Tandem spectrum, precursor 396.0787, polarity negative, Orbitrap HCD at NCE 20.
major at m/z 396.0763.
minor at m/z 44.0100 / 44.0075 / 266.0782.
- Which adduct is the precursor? [M-H]-
- Candidate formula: C18H13ClFN7O
- Write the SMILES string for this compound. Cc1nn(-c2ncnc3nc[nH]c23)c2c1C(c1ccc(F)cc1Cl)CC(=O)N2
- Identify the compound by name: TM-N1324
